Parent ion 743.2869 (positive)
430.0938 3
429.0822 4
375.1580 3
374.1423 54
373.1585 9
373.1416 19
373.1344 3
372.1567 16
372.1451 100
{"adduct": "[2M+H]+", "formula": "C20H22ClN3O2", "precursor_ion": "C40H45Cl2N6O4+", "instrument": "Bruker timsTOF Pro 2", "collision_energy": "20 eV", "ccs": "252.4"}
